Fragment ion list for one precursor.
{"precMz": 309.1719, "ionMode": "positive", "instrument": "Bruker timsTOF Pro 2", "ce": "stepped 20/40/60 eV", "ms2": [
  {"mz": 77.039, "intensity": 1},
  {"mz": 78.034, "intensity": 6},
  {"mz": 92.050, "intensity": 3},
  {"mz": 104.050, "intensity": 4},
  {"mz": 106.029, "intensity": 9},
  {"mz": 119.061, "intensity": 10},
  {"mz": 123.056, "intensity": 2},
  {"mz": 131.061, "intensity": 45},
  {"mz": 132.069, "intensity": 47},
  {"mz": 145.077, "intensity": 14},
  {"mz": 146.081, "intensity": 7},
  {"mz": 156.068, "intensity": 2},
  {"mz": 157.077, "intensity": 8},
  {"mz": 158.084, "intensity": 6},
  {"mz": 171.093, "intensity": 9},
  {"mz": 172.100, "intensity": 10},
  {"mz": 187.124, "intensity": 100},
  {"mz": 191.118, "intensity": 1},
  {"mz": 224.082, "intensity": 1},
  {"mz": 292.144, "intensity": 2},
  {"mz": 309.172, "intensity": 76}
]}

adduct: [M+H]+
neutral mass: 308.1637
precursor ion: C18H21N4O+
fragments: 187.124 C12H15N2+; 172.100 C11H12N2+; 145.077 C9H9N2+; 132.069 C8H8N2+; 131.061 C8H7N2+
formula: C18H20N4O
rdbe: 11
groups: amide; benzene ring; pyridine; imidazole
smiles: c12ccccc1[nH]c(C(NC(=O)c1ccncc1)C(C)CC)n2
